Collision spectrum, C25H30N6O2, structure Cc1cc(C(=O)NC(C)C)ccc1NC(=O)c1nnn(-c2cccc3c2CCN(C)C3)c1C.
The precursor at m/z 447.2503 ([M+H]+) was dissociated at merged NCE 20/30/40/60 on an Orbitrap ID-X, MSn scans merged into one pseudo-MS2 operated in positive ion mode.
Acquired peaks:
30-100%: 115.054 [C9H7+],128.062 [C10H8+],129.070 [C10H9+],143.073 [C10H9N+],144.081 [C10H10N+],158.096 [C11H12N+],169.076 [C11H9N2+],170.084 [C11H10N2+],184.076,185.107,227.118
5-30%: 186.091
